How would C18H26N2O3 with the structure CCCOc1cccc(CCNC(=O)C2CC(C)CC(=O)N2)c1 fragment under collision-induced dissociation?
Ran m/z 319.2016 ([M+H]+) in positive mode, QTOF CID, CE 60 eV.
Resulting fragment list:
FAINT: 107.050. MODERATE: 69.034	93.070	112.076. INTENSE: 77.039	91.055	103.055	121.065.
Collision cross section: 172.9
